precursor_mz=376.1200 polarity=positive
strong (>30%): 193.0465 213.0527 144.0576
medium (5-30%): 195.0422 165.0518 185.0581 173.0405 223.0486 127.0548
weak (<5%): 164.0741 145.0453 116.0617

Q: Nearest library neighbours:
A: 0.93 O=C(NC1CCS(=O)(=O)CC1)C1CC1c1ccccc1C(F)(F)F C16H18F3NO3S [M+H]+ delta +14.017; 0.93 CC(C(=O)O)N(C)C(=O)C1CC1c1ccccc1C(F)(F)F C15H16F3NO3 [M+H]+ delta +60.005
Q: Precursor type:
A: [M+H]+
Q: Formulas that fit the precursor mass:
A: C12H24ClF2N5S2 (-0.7 ppm), C17H20F3NO3S (+3.0 ppm), C14H18F5NO5 (+5.9 ppm); 106 CHNOPSFCl formulas within 10 ppm
Q: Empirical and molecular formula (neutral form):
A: C17H20F3NO3S
Q: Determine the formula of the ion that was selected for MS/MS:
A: C17H21F3NO3S+
Q: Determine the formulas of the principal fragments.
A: 213.0527 C11H8F3O+; 195.0422 C11H6F3+; 193.0465 C11H7F2O+; 185.0581 C10H8F3+; 164.0741 C6H14NO2S+
Q: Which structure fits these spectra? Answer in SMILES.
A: CCN(C(=O)C1CC1c1ccccc1C(F)(F)F)C1CCS(=O)(=O)C1
Q: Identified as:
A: N-(1,1-dioxo-1lambda6-thiolan-3-yl)-N-ethyl-2-[2-(trifluoromethyl)phenyl]cyclopropane-1-carboxamide
Q: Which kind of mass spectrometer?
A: Bruker timsTOF Pro 2
Q: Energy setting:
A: 40 eV
Q: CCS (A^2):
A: 179.4
